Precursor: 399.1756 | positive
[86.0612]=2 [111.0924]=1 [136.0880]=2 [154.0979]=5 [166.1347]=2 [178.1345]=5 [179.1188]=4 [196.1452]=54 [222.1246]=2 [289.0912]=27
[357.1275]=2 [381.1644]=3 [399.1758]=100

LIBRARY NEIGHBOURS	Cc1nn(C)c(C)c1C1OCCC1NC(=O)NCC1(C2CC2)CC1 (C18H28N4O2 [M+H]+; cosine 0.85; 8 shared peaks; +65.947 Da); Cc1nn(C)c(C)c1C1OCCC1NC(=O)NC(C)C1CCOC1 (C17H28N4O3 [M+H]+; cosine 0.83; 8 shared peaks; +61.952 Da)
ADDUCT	[M+H]+
CANDIDATE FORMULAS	C21H31ClO3S (+0.2 ppm), C17H21F3N6O2 (+1.3 ppm), C22H21F3N4 (-8.8 ppm), C16H29ClF2N4OS (-8.9 ppm), C16H28ClF5O3 (+9.1 ppm); 115 CHNOPSFCl formulas within 10 ppm
FORMULA	C17H21F3N6O2
SMILES	CC(C)n1cc(C2OCCC2NC(=O)NCc2cnc(C(F)(F)F)nc2)cn1
INSTRUMENT	Bruker timsTOF Pro 2
COLLISION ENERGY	20 eV
CCS	181.1
